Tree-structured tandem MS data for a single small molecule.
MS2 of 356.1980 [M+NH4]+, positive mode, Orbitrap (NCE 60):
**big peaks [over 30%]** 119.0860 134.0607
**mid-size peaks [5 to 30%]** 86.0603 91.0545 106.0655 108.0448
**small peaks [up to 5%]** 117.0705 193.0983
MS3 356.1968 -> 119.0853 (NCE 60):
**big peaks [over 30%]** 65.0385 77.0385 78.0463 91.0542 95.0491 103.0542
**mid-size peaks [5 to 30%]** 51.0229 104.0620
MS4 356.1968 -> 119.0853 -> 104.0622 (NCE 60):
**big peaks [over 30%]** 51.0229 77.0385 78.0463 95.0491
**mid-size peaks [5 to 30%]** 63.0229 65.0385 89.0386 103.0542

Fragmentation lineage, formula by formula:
C20H26N3O3+ -(C11H15N3O3)-> C9H11+ -(CH3)-> C8H8+
1. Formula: C20H22N2O3
2. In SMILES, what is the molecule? c1ccc2c(c1)N(C(=O)Cc1cc(C)ccc1C)CC(C(=O)NC)O2
